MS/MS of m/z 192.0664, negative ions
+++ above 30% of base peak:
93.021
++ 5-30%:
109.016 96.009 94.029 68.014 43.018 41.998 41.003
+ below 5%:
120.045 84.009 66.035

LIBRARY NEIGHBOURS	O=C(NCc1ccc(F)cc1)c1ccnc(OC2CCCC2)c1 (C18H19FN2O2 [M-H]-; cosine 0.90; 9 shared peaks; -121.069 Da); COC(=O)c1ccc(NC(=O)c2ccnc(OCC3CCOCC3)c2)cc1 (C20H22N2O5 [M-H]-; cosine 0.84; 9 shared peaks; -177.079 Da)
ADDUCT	[M-H]-
CANDIDATE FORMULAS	C8H13F2NS (0.0 ppm), C10H11NO3 (-1.1 ppm), C5H12ClN5O (+3.3 ppm)
FORMULA	C10H11NO3
FRAGMENTS	109.016 C5H3NO2-; 94.029 C5H4NO-; 93.021 C5H3NO-; 66.035 C4H4N-; 43.018 C2H3O-; 41.003 C2HO-
SMILES	O=C(O)c1ccnc(OC2CCC2)c1
NAME	2-cyclobutoxypyridine-4-carboxylic acid
INSTRUMENT	Orbitrap ID-X
COLLISION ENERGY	60% (normalized)
